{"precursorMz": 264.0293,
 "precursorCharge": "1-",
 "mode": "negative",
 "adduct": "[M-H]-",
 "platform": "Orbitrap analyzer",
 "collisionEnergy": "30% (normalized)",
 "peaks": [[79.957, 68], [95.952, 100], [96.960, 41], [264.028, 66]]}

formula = C7H11N3O6S
precursor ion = C7H10N3O6S-
fragments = 96.960 HO4S-, 95.952 O4S-, 79.957 O3S-
rdbe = 4
class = Amino acids, peptides, and analogues
smiles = OS(=O)(=O)ON1C(=O)N2CC1CCC2C(N)=O
name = Avibactam
